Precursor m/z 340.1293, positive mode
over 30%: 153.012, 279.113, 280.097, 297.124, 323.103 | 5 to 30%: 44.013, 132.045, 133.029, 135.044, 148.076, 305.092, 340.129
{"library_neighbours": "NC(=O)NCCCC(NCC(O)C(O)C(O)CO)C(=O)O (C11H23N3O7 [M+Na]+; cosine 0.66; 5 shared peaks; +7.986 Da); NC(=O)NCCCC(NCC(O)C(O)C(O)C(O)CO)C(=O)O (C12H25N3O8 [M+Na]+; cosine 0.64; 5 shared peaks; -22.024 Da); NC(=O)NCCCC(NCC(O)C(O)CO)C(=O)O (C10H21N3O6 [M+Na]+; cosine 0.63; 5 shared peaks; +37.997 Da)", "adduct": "[M+H]+", "candidate_formulas": "C8H21ClF3N7S (+0.1 ppm), C18H17N3O4 (+0.3 ppm), C11H17N9O2S (-1.7 ppm), C11H14F5N7 (-3.1 ppm), C14H24F2NO2PS (-3.9 ppm); 32 CHNOPSFCl formulas within 5 ppm", "formula": "C18H17N3O4", "fragments": "323.103 C18H15N2O4+; 297.124 C17H17N2O3+; 279.113 C17H15N2O2+", "smiles": "COc1ccc(C(CC2OC(=O)c3ccccc32)=NNC(N)=O)cc1", "name": ")(E)-)1-(4-methoxyphenyl)-2-(3-oxo-1H-2-benzofuran-1-yl)ethylidene(amino(urea", "instrument": "Orbitrap ID-X", "collision_energy": "NCE 20%"}
